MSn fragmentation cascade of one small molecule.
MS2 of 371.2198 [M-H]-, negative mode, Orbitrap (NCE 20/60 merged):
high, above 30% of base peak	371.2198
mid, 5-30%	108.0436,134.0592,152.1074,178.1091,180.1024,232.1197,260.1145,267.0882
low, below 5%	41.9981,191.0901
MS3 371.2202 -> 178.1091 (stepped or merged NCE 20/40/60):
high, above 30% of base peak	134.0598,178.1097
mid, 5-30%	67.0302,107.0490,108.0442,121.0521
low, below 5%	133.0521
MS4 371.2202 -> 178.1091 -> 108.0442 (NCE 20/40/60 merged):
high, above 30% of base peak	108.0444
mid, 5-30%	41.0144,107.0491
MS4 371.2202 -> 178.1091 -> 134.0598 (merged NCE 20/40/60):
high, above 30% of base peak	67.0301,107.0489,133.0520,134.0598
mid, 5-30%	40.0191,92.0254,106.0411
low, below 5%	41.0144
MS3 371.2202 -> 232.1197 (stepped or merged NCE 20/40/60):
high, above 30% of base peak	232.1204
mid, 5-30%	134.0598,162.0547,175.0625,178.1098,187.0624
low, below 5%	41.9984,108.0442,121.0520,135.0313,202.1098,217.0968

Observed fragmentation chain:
C19H27N6O2- -(C11H15NO2)-> C8H12N5- -(C4H8N)-> C4H4N4-
C19H27N6O2- -(C11H15NO2)-> C8H12N5- -(C2H6N)-> C6H6N4-
C19H27N6O2- -(C8H13NO)-> C11H14N5O-
What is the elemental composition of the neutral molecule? C19H28N6O2. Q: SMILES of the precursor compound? O=C(Nc1cnc(N2CCNCC2)nc1)C1CC(=O)N(C2CCCCC2)C1.
